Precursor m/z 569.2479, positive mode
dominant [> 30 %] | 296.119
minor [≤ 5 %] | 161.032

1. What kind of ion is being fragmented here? [2M+Na]+
2. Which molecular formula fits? C12H17F2N3O2
3. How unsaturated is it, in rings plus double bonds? 5
4. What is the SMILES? n1coc(C)c1CNC(=O)N1CCC(C(F)F)CC1
5. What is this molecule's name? 4-(difluoromethyl)-N-[(5-methyl-1,3-oxazol-4-yl)methyl]piperidine-1-carboxamide
6. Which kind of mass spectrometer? Bruker timsTOF Pro 2
7. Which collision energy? 40 eV
8. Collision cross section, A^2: 232.1
